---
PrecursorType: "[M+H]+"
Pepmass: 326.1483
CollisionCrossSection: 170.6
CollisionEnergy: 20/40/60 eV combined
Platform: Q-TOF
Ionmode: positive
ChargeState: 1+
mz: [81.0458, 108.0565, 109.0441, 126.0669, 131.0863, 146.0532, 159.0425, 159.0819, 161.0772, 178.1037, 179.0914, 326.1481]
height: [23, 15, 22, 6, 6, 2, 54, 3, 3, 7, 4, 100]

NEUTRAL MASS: 325.1402
PRECURSOR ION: C16H19F3N3O+
FORMULA: C16H18F3N3O
SMILES: CCC(Cc1ccccc1C(F)(F)F)NC(=O)Cc1ncc[nH]1
